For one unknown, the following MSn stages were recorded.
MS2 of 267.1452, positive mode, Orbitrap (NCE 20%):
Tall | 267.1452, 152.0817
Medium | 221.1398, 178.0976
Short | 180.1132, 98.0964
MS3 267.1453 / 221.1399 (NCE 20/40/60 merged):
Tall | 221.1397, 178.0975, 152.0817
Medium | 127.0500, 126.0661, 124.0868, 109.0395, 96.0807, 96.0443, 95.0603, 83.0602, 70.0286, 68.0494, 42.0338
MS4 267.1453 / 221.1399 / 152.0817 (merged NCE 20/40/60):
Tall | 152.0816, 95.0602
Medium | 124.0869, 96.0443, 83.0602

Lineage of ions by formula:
C12H19N4O3+, minus CH2O2 gives C11H17N4O+, minus C4H7N gives C7H10N3O+
1. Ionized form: [M+H]+
2. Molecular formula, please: C12H18N4O3
3. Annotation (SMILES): O(C)c1ccnc(N2CCN(C(C)C(=O)O)CC2)n1
